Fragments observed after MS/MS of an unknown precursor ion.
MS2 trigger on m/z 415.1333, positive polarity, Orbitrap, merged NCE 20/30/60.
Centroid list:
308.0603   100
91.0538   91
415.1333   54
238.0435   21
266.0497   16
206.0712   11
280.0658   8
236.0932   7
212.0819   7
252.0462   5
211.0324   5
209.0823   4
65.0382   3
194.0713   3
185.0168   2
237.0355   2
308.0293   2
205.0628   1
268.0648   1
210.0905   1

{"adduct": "[M+H]+", "formula": "C22H18N6OS", "smiles": "O=C(CSc1nnc2c3cc(-c4ccccc4)nn3ccn12)NCc1ccccc1", "name": "N-BENZYL-2-[(9-PHENYLPYRAZOLO[1,5-A][1,2,4]TRIAZOLO[3,4-C]PYRAZIN-3-YL)SULFANYL]ACETAMIDE"}
